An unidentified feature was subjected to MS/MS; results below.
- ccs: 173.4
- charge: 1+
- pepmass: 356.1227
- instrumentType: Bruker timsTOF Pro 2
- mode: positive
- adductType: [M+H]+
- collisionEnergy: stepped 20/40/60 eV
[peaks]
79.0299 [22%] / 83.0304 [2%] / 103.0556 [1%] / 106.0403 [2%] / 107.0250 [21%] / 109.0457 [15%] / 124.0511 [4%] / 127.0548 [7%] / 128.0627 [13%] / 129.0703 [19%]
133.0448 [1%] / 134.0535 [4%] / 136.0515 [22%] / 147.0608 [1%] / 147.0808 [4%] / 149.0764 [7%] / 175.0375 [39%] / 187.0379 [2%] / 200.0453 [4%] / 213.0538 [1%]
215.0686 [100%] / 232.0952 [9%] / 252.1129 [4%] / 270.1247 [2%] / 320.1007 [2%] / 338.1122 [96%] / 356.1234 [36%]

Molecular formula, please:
C16H16F3N3O3
What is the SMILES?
c1(C(=O)NCC(CO)Cc2cccc(OC(F)(F)F)c2)cnccn1
